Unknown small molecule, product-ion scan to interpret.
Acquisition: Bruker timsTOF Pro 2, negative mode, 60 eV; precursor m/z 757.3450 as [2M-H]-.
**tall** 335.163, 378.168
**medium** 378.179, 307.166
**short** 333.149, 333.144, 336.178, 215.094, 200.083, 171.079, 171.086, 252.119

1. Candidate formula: C19H21N7O2
2. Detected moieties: amide; benzene ring; pyrazole
3. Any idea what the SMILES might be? CCc1nc(-c2ccc(C(=O)N3CCc4c(cnn4C)C3C(N)=O)cc2)n[nH]1
